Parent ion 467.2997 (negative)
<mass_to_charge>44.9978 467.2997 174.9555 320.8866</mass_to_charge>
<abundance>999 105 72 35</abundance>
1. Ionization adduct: [M+HCOO]-
2. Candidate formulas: C19H43N4O4P (-1.6 ppm), C23H44F2O2S (-3.6 ppm), C19H35FN10 (-3.6 ppm), C25H42O5 (-4.1 ppm), C15H39N10O2P (+4.7 ppm); 16 CHNOPSFCl formulas within 5 ppm
3. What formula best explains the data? C25H42O5
4. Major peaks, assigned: 44.9978 CHO2-
5. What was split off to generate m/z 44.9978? C25H42O5
6. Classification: Lipids and lipid-like molecules > Steroids and steroid derivatives > Bile acids, alcohols and derivatives
7. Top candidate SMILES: COC(=O)CCC(C)C1CCC2C3C(O)CC4CC(O)CCC4(C)C3CC(O)C12C
8. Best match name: Methyl cholate
9. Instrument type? Orbitrap ID-X
10. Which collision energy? NCE 20
